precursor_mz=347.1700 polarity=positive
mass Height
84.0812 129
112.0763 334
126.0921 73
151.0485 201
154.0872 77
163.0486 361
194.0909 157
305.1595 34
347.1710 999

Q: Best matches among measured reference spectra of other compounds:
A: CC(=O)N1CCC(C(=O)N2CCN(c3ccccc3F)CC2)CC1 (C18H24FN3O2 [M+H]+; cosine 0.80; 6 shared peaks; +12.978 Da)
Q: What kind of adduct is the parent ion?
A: [M+H]+
Q: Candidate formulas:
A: C15H21F3N4O2 (+3.1 ppm), C15H30ClF2O2P (-3.7 ppm), C10H28ClN6O3P (-6.3 ppm), C16H27ClN2O4 (-9.3 ppm); 55 CHNOPSFCl formulas within 10 ppm
Q: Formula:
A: C15H21F3N4O2
Q: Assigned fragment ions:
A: 163.0486 C6H6F3N2+, 151.0485 C5H6F3N2+, 112.0763 C6H10NO+
Q: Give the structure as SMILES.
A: CC(=O)N1CCCC(C(=O)N(C)Cc2nccn2CC(F)(F)F)C1
Q: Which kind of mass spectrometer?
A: Bruker timsTOF Pro 2
Q: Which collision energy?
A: stepped 20/40/60 eV
Q: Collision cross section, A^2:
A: 170.1
